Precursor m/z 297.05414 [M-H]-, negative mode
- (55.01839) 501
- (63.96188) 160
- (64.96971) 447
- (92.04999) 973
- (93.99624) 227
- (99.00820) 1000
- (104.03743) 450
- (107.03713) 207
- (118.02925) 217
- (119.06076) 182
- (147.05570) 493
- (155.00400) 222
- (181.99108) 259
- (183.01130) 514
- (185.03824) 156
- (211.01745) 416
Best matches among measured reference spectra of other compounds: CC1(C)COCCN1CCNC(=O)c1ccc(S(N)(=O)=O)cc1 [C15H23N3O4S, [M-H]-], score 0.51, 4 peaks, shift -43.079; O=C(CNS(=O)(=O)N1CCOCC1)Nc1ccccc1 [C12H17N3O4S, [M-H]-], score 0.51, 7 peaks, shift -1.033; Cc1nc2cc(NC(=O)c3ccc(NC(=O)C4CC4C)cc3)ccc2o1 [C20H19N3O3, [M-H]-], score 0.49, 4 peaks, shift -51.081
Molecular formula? C12H14N2O5S
Annotated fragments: 211.01745 C8H7N2O3S-; 181.99108 C7H4NO3S-; 155.00400 C6H5NO2S-; 99.00820 C4H3O3-; 93.99624 CH4NO2S-; 92.04999 C6H6N-; 64.96971 HO2S-; 55.01839 C3H3O-
Functional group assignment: carboxylic acid; lactam; sulfonamide; benzene ring
Please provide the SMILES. CNS(=O)(=O)c1ccc(N2CC(C(=O)O)CC2=O)cc1
Which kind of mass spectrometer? Orbitrap ID-X
Which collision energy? NCE 60
